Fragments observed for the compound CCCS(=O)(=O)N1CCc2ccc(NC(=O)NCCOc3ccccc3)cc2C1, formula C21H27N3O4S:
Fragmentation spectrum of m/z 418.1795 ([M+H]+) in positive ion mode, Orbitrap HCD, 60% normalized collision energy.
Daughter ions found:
44.0492 100
119.0725 2
120.0805 4
125.0705 2
138.0910 7
146.0597 2
146.0835 4
173.0709 6
188.0945 6
190.1100 4
216.1133 16
217.1212 4
324.1382 2
